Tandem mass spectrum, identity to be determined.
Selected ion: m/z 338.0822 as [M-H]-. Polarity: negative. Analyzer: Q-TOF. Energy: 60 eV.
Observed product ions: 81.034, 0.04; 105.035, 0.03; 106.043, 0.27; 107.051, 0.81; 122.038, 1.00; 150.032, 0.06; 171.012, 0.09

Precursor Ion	C14H16N3O5S-
Formula	C14H17N3O5S
Groups	carboxylic acid; phenol; sulfonamide; benzene ring; pyrazole
Name	2-hydroxy-5-methyl-3-{[1-(propan-2-yl)-1H-pyrazol-3-yl]sulfamoyl}benzoic acid
Smiles	Cc1cc(C(=O)O)c(O)c(S(=O)(=O)Nc2ccn(C(C)C)n2)c1
